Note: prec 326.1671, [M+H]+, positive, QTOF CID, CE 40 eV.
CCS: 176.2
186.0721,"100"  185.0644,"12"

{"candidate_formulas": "C10H23N5O7 (+0.2 ppm), C19H20FN3O (+2.4 ppm), C14H26F2NO3P (-6.2 ppm), C12H17F2N9 (+7.2 ppm), C14H29ClNO3P (+7.6 ppm); 30 CHNOPSFCl formulas within 10 ppm", "formula": "C19H20FN3O", "precursor_ion": "C19H21FN3O+", "smiles": "C=CCN(CC=C)C(=O)NC(c1ccc(F)cc1)c1ccccn1"}
